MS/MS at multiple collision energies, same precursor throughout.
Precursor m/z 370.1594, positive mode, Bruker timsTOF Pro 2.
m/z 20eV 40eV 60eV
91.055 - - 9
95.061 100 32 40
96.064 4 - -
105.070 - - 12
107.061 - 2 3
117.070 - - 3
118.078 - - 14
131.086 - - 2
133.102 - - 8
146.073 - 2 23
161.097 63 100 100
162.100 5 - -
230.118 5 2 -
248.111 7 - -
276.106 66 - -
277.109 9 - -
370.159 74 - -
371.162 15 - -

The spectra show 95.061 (C5H7N2+) as the strongest signal at low energy, with 161.097 (C11H13O+) taking its place at high energy.
Q: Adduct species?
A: [M+H]+
Q: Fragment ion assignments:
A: 276.106 C15H18NO2S+, 161.097 C11H13O+, 146.073 C8H8N3+, 118.078 C9H10+, 95.061 C5H7N2+
Q: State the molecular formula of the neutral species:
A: C20H23N3O2S
Q: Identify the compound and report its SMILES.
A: CC(C)(C)c1ccc(C(=O)N2CSCC2C(=O)Nc2ccncc2)cc1
